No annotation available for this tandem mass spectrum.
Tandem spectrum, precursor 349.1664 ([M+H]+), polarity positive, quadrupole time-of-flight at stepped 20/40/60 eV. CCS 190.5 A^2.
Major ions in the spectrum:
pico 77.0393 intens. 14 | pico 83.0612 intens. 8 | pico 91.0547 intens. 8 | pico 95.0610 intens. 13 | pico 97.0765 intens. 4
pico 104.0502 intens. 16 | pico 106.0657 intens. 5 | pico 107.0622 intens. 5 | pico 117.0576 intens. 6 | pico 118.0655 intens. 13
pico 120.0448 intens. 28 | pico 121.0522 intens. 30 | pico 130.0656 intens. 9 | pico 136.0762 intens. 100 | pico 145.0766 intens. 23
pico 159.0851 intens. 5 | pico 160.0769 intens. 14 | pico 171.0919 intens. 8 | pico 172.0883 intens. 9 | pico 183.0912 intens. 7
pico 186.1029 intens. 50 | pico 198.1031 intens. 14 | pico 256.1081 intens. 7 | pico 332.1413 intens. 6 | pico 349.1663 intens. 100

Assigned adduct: [M+H]+. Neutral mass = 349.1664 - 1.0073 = 348.1591 Da.
Formula: C20H20N4O2, +1.4 ppm, RDBE 13 (one of 62 candidates at 10 ppm).
Annotated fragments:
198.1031 C12H12N3+, loss of C8H9NO2
186.1029 C11H12N3+, loss of C9H9NO2
160.0769 C10H10NO+, loss of C10H11N3O
145.0766 C9H9N2+, loss of C11H12N2O2
136.0762 C8H10NO+, loss of C12H11N3O
120.0448 C7H6NO+, loss of C13H15N3O
118.0655 C8H8N+, loss of C12H13N3O2
104.0502 C7H6N+, loss of C13H15N3O2
77.0393 C6H5+, loss of C14H16N4O2; phenyl
We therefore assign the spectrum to COc1ccccc1N1CCC(Nc2cnn(-c3ccccc3)c2)C1=O, a compound of formula C20H20N4O2.
